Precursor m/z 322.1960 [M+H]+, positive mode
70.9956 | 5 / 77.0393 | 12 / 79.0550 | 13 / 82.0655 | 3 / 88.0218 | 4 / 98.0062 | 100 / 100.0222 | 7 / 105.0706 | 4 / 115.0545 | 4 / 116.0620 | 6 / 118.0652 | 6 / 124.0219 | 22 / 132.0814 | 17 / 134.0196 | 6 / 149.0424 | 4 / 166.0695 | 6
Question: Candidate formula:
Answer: C17H27N3OS
Question: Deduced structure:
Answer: CN(C)C(=O)C1CCN(Cc2cnc(C3CCCC3)s2)CC1
Question: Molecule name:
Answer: 1-[(2-cyclopentyl-1,3-thiazol-5-yl)methyl]-N,N-dimethylpiperidine-4-carboxamide
Question: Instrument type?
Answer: Bruker timsTOF Pro 2
Question: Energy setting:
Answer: 60 eV
Question: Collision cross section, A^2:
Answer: 182.8
